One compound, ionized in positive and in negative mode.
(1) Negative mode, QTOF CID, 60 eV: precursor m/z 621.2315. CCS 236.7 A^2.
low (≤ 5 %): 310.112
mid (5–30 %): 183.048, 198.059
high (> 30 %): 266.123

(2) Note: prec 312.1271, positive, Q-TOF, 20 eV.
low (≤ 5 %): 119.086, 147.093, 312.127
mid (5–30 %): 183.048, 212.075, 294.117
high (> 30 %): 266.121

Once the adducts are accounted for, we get 311.1194 from 621.2315 as [2M-H]-, 311.1198 from 312.1271 as [M+H]+.
What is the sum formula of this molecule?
C15H21NO4S
What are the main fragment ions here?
from the [2M-H]- precursor, 310.112 C15H20NO4S-, 266.123 C14H20NO2S-, 198.059 C9H12NO2S-, 183.048 C9H11O2S-
Structure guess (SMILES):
CC(C)c1ccc(S(=O)(=O)N2CCCC(C(=O)O)C2)cc1
